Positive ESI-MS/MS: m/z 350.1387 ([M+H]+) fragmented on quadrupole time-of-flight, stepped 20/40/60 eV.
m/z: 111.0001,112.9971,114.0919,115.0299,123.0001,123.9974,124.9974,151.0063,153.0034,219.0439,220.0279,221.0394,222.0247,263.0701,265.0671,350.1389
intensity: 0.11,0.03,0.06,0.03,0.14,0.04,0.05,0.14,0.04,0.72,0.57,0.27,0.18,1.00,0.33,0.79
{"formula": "C16H20ClN5O2", "smiles": "Cc1nn(-c2cccc(Cl)c2)nc1C(=O)NCCN1CCOCC1"}
